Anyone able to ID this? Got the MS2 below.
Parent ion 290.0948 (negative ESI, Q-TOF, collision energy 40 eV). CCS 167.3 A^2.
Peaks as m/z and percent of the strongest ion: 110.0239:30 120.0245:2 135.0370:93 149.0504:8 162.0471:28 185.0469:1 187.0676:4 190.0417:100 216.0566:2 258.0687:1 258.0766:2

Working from [M-H]-: M = 290.0948 + 1.0073 = 291.1021 Da.
Formula: C14H14FN3O3, +0.5 ppm, RDBE 9 (one of 37 candidates at 10 ppm).
The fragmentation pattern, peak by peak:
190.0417 C9H5FN3O-, loss of C5H8O2
162.0471 C8H5FN3-, loss of C6H8O3
149.0504 C8H6FN2-, loss of C6H7NO3
135.0370 C7H4FN2-, loss of C7H9NO3
110.0239 C5H4NO2-, loss of C9H9FN2O
Fragmentation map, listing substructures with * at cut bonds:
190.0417 *C(=O)NCc1nc2cc(F)ccc2[nH]1
162.0471 *NCc1nc2cc(F)ccc2[nH]1
149.0504 *Cc1nc2cc(F)ccc2[nH]1
135.0370 *c1nc2cc(F)ccc2[nH]1
What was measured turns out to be COC(=O)C1(C(=O)NCc2nc3cc(F)ccc3[nH]2)CC1, i.e. C14H14FN3O3.
